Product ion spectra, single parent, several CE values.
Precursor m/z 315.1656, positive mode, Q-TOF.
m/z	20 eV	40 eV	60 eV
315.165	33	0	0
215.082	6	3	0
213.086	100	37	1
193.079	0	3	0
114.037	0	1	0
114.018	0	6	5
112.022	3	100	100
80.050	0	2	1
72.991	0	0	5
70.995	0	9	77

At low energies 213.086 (C10H14FN2S+) dominates the spectrum; 112.022 (C5H6NS+) does so at high energies.
Adduct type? [M+H]+. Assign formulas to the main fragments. 213.086 C10H14FN2S+, 112.022 C5H6NS+. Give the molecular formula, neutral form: C14H23FN4OS. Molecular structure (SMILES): C(C(=O)NC)N(C)CC1CC(F)CN1Cc1csc(C)n1.
